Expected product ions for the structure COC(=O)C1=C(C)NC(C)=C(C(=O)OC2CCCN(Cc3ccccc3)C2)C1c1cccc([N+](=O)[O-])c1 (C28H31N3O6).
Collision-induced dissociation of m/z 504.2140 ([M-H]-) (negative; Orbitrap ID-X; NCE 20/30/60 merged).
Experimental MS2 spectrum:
5-30%: 108.021; 140.034; 164.071 [C9H10NO2-]; 224.070 [C14H10NO2-]; 268.060 [C15H10NO4-]; 295.071 [C16H11N2O4-]; 313.081 [C16H13N2O5-]; 381.180 [C22H25N2O4-] | 30-100%: 45.993 [NO2-]; 92.026; 122.024 [C6H4NO2-]; 504.212 [C28H30N3O6-]
